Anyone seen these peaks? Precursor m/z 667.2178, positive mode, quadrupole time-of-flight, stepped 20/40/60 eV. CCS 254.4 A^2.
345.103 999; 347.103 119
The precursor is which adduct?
[2M+Na]+
Neutral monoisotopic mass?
322.1140
Anyone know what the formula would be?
C19H18N2OS
State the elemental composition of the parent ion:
C38H36N4NaO2S2+
Major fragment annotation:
345.103 C19H18N2NaOS+
